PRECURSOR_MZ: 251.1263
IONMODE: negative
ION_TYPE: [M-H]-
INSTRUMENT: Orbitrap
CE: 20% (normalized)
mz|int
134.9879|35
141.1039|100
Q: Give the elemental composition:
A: C10H16N6O2
